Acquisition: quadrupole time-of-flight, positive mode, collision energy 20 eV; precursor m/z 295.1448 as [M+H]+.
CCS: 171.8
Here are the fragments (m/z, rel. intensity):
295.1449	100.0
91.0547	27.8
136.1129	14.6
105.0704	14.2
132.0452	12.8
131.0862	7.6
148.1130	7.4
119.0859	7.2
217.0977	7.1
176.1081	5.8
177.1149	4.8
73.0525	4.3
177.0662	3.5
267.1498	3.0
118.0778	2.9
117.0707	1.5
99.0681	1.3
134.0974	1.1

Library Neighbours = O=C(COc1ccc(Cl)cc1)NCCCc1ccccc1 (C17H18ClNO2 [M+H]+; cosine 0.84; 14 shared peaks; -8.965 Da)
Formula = C18H18N2O2
Fragments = 148.1130 C10H14N+, 136.1129 C9H14N+, 132.0452 C8H6NO+, 105.0704 C8H9+, 91.0547 C7H7+
Smiles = c1ccc(OCC(=O)NCCCc2ccccc2)cc1C#N
